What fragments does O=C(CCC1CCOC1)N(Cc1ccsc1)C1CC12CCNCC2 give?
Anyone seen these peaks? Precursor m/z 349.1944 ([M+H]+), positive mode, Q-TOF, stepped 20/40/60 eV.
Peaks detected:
strong (>30%): 349.195 [C19H29N2O2S+] 97.011 [C5H5S+]
medium (5-30%): 126.038 [C6H8NS+] 110.097 [C7H12N+] 83.049 [C5H7O+]
weak (<5%): 223.127 [C12H19N2S+] 206.101 [C12H16NS+] 127.076 [C7H11O2+] 108.081 [C7H10N+] 81.070 [C6H9+]
Ion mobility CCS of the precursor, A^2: 181.0
